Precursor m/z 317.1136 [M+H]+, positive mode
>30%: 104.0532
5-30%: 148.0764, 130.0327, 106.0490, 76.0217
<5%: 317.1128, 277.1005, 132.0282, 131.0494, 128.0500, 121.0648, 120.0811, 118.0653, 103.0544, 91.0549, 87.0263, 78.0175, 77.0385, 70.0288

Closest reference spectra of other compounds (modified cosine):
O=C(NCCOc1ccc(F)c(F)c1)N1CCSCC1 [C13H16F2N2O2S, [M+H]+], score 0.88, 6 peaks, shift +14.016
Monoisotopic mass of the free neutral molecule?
316.1057
Candidate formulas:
C9H22ClN4O4P (-1.3 ppm), C14H18F2N2O2S (+2.0 ppm), C16H19ClF2O2 (+6.8 ppm), C9H16F4N6S (-9.5 ppm); 59 CHNOPSFCl formulas within 10 ppm
Predicted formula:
C14H18F2N2O2S
Structurally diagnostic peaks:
77.0385 = phenyl
Which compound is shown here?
N-{2-[2-(difluoromethoxy)phenyl]ethyl}thiomorpholine-4-carboxamide
Best-matching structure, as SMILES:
O=C(NCCc1ccccc1OC(F)F)N1CCSCC1
MS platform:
Bruker timsTOF Pro 2
Energy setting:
20/40/60 eV combined
Collision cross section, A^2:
166.6
